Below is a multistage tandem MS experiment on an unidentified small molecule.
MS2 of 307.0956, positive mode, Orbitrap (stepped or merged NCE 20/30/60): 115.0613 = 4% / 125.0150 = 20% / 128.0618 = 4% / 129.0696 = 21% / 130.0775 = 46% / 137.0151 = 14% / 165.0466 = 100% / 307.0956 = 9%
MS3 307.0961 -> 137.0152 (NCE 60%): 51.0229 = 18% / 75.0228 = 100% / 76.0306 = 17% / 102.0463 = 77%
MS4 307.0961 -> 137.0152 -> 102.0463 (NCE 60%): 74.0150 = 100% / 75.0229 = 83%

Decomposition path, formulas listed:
C14H16ClN4O2+ -(C6H10N4O2)-> C8H6Cl+ -(Cl)-> C8H6+
Q: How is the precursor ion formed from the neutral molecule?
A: [M+H]+
Q: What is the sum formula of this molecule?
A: C14H15ClN4O2
Q: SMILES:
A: O=C(NCc1n[nH]c(=O)[nH]1)C1(c2cccc(Cl)c2)CCC1
